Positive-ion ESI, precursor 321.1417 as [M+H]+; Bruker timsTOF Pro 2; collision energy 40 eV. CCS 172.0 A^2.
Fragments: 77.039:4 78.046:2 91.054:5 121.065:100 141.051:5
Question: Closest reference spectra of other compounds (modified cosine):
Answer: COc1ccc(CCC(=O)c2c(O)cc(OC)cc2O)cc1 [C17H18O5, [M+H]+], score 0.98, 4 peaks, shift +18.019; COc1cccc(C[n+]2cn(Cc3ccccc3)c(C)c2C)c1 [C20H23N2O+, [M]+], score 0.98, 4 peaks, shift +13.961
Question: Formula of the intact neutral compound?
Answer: C17H18F2N2O2
Question: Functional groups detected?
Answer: methoxy; urea; benzene ring; aryl fluoride
Question: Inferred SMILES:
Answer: COc1ccc(CNC(=O)NC(C)c2ccc(F)cc2F)cc1
